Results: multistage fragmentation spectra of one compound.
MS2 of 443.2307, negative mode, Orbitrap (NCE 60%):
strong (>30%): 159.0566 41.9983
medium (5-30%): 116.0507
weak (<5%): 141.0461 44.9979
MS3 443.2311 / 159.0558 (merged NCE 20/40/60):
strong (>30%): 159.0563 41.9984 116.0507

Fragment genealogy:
C23H31N4O5-, minus C14H24N2O4 gives C9H7N2O-
Adduct	[M+HCOO]-
Formula	C22H30N4O3
Smiles	CC1(O)CCN(C2CCN(C(=O)CCNC(=O)c3cc4ccccc4[nH]3)CC2)C1
